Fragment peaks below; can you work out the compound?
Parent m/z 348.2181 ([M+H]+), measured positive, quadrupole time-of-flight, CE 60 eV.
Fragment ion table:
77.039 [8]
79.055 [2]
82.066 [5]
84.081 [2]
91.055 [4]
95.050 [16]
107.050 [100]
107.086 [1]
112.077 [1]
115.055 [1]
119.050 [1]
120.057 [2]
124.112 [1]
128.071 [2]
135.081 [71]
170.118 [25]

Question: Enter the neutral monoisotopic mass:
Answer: 347.2097
Question: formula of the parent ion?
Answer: C20H30NO4+
Question: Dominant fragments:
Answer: 170.118 C9H16NO2+, 135.081 C9H11O+, 107.050 C7H7O+, 95.050 C6H7O+, 91.055 C7H7+, 82.066 C5H8N+, 77.039 C6H5+
Question: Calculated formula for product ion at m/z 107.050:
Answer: C7H7O+
Question: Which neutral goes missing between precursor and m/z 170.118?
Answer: C11H14O2
Question: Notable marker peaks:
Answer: 84.081 = tetrahydropyridinium (piperidine type); 77.039 = phenyl
Question: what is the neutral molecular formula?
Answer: C20H29NO4
Question: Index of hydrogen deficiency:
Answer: 7
Question: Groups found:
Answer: carboxylic acid; amide; benzene ring; piperidine
Question: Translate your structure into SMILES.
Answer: CC(C)COc1ccc(C(C)(C)C(=O)N2CCC(C(=O)O)CC2)cc1
Question: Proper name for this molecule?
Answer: 1-{2-methyl-2-[4-(2-methylpropoxy)phenyl]propanoyl}piperidine-4-carboxylic acid
